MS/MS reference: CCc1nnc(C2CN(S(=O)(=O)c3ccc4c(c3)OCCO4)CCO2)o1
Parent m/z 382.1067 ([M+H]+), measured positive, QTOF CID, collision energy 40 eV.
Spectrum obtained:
<5%	183.0115 [C8H7O3S+]	166.0981 [C8H12N3O+]	152.0825 [C7H10N3O+]	125.0710 [C6H9N2O+]	99.0553 [C4H7N2O+]
5-30%	199.0066 [C8H7O4S+]	163.0505 [C8H7N2O2+]	151.0393	107.0132 [C6H3O2+]
>30%	135.0445 [C8H7O2+]
Collision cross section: 186.1
